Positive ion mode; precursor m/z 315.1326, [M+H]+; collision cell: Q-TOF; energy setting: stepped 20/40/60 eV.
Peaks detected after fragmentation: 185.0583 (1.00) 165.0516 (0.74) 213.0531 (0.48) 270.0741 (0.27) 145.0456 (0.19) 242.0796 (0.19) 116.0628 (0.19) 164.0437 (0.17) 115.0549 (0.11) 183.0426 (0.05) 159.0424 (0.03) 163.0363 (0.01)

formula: C15H17F3N2O2
groups: amide; benzene ring; trifluoromethyl
smiles: CCNC(=O)CNC(=O)C1(c2cccc(C(F)(F)F)c2)CC1
